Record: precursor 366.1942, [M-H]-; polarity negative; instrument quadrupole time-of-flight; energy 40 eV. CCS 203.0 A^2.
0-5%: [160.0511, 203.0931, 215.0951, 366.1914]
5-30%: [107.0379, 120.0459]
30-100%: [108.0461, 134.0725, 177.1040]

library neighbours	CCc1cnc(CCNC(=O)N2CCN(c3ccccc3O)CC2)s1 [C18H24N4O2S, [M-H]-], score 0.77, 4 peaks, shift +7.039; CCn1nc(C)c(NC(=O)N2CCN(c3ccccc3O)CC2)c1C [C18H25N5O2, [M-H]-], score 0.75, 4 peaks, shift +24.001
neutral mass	367.2008
formula	C20H25N5O2
fragments	177.1040 C10H13N2O-, 134.0725 C7H8N3-, 120.0459 C7H6NO-, 108.0461 C6H6NO-, 107.0379 C4H3N4-
groups	aniline nitrogen, urea, benzene ring, piperazine, pyrimidine
smiles	C1CC1c1ncc(NC(=O)N2CCN(c3ccccc3OCC)CC2)cn1
name	N-(2-cyclopropylpyrimidin-5-yl)-4-(2-ethoxyphenyl)piperazine-1-carboxamide
